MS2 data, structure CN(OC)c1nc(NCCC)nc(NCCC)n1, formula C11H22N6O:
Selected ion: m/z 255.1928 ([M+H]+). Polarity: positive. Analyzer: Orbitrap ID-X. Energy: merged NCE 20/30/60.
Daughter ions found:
#m/z (Th) | Abundance | label
255.1930 | 100 | C11H23N6O+
182.1278 | 44 | 
224.1748 | 42 | C10H20N6+
140.0806 | 23 | C4H8N6+
111.0538 | 15 | 
196.1434 | 15 | 
209.1514 | 14 | C9H17N6+
154.0963 | 14 | C5H10N6+
167.1041 | 12 | C6H11N6+
98.0586 | 9 | 
125.0695 | 8 | C4H7N5+
223.1671 | 8 | C10H19N6+
139.0727 | 7 | C4H7N6+
153.0883 | 7 | C5H9N6+
181.1199 | 6 | C7H13N6+
82.0398 | 6 | 
240.1697 | 5 | C10H20N6O+
124.0868 | 4 | 
195.1356 | 4 | C8H15N6+
112.0616 | 4 | 
